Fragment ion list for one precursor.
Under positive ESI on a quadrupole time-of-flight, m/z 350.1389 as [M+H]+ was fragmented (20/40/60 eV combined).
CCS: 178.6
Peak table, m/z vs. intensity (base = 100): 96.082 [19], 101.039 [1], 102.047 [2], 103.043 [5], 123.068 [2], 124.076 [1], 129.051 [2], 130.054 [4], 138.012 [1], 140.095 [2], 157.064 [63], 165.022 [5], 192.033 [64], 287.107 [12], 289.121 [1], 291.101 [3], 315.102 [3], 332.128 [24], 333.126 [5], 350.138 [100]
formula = C16H20ClN5O2
smiles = NC(=O)CC1(O)CCCN(Cc2ccc(Cl)cc2-n2cncn2)C1
